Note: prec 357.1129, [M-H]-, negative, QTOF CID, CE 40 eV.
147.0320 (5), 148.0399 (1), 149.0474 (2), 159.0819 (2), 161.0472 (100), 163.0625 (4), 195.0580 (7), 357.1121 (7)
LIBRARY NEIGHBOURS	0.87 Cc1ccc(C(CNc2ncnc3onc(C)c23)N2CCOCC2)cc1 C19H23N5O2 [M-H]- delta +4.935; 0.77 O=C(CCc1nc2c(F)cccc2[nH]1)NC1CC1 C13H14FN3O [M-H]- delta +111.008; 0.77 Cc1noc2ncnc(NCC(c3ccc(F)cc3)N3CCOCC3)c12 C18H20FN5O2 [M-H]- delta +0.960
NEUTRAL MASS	358.1197
CANDIDATE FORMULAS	C21H20F2OS (-0.3 ppm), C18H19ClN4O2 (+1.5 ppm), C13H27O7PS (-3.7 ppm); 96 CHNOPSFCl formulas within 10 ppm
FORMULA	C18H19ClN4O2
PRECURSOR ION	C18H18ClN4O2-
SMILES	Cc1noc2ncnc(NCC3(c4cccc(Cl)c4)CCOCC3)c12
NAME	N-{[4-(3-chlorophenyl)oxan-4-yl]methyl}-3-methyl-[1,2]oxazolo[5,4-d]pyrimidin-4-amine
